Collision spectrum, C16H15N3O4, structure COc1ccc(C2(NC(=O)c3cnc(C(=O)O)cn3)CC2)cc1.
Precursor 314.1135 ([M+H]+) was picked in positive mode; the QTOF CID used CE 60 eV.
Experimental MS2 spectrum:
91.055 100
115.055 84
131.049 53
104.062 34
132.057 26
103.055 25
78.047 18
107.050 17
Collision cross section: 175.7
